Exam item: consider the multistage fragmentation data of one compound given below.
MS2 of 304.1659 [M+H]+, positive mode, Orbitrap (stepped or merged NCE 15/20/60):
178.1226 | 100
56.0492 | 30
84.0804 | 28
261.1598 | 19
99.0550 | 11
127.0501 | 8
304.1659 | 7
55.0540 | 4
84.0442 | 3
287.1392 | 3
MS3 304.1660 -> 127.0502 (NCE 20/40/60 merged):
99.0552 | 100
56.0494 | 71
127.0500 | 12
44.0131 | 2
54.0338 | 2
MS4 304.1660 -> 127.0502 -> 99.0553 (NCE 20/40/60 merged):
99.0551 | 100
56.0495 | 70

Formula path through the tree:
C16H22N3O3+ -(C11H15NO)-> C5H7N2O2+ -(CO)-> C4H7N2O+
{"formula": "C16H21N3O3", "smiles": "NC(=O)NC1(C(=O)N2CCC(c3ccc(O)cc3)CC2)CC1"}
